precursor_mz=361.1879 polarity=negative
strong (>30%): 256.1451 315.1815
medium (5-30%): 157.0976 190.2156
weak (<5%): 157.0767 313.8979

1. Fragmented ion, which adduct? [M+HCOO]-
2. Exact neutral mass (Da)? 316.1899
3. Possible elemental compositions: C17H24N4O2 (-0.7 ppm), C14H28ClF3N2 (+1.2 ppm), C14H25FN4O3 (-4.3 ppm), C15H29N2O3P (-6.0 ppm); 19 CHNOPSFCl formulas within 10 ppm
4. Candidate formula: C17H24N4O2
5. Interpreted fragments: 315.1815 C17H23N4O2-, 256.1451 C15H18N3O-, 157.0976 C7H13N2O2-, 157.0767 C10H9N2-
6. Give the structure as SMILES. Cn1c(CCN2CCCC(O)(CC(N)=O)C2)nc2ccccc21
7. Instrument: Bruker timsTOF Pro 2
8. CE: 20 eV
9. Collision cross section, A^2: 186.5
